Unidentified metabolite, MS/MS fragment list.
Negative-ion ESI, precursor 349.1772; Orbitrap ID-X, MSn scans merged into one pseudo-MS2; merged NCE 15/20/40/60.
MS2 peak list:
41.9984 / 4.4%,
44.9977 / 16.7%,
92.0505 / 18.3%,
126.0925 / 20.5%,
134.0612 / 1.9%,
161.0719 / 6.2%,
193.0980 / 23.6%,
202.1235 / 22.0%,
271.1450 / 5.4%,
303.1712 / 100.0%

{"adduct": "[M+HCOO]-", "precursor_ion": "C18H25N2O5-", "fragments": "303.1712 C17H23N2O3-; 271.1450 C16H19N2O2-; 202.1235 C13H16NO-; 193.0980 C10H13N2O2-; 161.0719 C9H9N2O-; 126.0925 C7H12NO-; 92.0505 C6H6N-; 41.9984 CNO-", "neutral_losses": "CH2O2 (formic acid from the adduct) to 303.1712", "formula": "C17H24N2O3", "groups": "amide; methoxy; benzene ring", "smiles": "COCCNC(=O)c1cccc(NC(=O)C2CCCCC2)c1"}
